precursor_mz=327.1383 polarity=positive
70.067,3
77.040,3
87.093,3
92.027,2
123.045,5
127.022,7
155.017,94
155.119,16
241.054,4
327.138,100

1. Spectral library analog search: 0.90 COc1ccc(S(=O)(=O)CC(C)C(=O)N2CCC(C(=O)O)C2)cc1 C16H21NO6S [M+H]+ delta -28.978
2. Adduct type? [M+H]+
3. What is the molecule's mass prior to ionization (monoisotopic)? 326.1300
4. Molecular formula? C15H22N2O4S
5. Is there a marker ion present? 77.040 = phenyl, 70.067 = pyrrolinium (proline/pyrrolidine immonium)
6. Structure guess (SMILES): COc1ccc(S(=O)(=O)CC(C)C(=O)N2CCC(N)C2)cc1
7. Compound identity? 1-[(3R)-3-aminopyrrolidin-1-yl]-3-(4-methoxybenzenesulfonyl)-2-methylpropan-1-one
8. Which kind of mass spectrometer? Bruker timsTOF Pro 2
9. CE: 20/40/60 eV combined
10. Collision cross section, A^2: 178.1
